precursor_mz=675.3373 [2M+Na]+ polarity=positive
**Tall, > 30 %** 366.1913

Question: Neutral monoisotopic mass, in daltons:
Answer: 326.1743
Question: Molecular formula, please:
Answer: C18H22N4O2
Question: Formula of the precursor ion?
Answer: C36H44N8NaO4+
Question: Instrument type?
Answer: Bruker timsTOF Pro 2
Question: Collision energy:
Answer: 20 eV
Question: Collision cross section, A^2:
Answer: 245.4
